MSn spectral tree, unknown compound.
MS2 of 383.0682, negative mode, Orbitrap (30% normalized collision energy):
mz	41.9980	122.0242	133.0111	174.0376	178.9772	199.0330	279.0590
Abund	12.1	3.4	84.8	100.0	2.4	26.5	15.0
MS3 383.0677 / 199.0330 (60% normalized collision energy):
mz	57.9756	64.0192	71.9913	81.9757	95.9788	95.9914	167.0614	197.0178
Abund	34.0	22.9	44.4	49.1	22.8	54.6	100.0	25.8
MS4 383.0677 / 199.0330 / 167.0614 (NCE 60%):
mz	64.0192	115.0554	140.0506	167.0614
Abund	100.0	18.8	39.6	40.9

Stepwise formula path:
C17H14F3N2O3S-, minus C6H7F3O3 gives C11H7N2S-, minus S gives C11H7N2-
1. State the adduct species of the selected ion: [M-H]-
2. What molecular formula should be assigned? C17H15F3N2O3S
3. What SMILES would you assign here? Cc1nc(-c2ccccc2)c(C(=O)N2CC(C(=O)O)C(C(F)(F)F)C2)s1
